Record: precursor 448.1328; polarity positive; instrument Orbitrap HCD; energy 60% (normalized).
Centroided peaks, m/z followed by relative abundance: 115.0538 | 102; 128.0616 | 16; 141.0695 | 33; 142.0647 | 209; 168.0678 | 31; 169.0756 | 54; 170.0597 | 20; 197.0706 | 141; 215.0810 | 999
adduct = [M+H]+
formula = C24H21N3O4S
smiles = CCOc1c(C(=O)OC)sc2ccc(NC(=O)c3[nH]nc4c3CCc3ccccc3-4)cc12
name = METHYL 5-{1H,4H,5H-BENZO[G]INDAZOLE-3-AMIDO}-3-ETHOXY-1-BENZOTHIOPHENE-2-CARBOXYLATE
